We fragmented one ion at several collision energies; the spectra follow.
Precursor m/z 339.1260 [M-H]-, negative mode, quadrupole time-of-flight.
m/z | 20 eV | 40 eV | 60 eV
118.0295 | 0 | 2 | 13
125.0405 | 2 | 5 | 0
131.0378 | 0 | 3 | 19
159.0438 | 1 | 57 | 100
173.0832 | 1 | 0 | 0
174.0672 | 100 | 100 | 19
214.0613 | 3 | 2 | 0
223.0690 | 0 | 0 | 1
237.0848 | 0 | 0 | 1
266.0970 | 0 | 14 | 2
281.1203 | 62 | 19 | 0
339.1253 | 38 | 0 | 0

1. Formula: C18H17FN4O2
2. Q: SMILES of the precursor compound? Cc1ccc(NC(=O)COc2ccc(-c3ncnn3C)cc2)cc1F
